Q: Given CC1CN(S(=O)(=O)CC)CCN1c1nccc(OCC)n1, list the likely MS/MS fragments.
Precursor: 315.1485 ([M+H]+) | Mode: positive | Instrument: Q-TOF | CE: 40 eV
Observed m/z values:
(68.050 20) [C4H6N+];
(83.073 14) [C5H9N+];
(95.024 5) [C4H3N2O+];
(112.051 100);
(124.051 9) [C5H6N3O+];
(125.059 11);
(136.050 8) [C6H6N3O+];
(138.067 74) [C6H8N3O+];
(140.082 91) [C6H10N3O+];
(150.067 7) [C7H8N3O+];
(152.082 28) [C7H10N3O+];
(164.082 10) [C8H10N3O+];
(166.098 44) [C8H12N3O+];
(178.097 11) [C9H12N3O+];
(179.095 5);
(180.114 25) [C9H14N3O+];
(192.113 9) [C10H14N3O+];
(193.111 6);
(287.118 17) [C11H19N4O3S+];
(315.149 8) [C13H23N4O3S+]
